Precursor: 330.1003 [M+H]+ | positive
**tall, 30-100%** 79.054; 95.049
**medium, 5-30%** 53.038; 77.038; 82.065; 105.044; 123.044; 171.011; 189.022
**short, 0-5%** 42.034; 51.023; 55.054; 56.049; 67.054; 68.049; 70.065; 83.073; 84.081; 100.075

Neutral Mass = 329.0933
Candidate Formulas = C14H19NO6S (-0.9 ppm), C12H19ClF3N3S (-3.1 ppm), C13H17FN3O4P (-3.2 ppm), C11H20FNO7S (-4.3 ppm), C7H16F5N5O2S (-4.4 ppm); 28 CHNOPSFCl formulas within 5 ppm
Formula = C14H19NO6S
Precursor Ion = C14H20NO6S+
Groups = carboxylic acid, methoxy, sulfonamide, benzene ring, piperidine
Smiles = COc1ccccc1S(=O)(=O)N1CCC(OCC(=O)O)CC1
Instrument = Orbitrap ID-X
Collision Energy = NCE 60
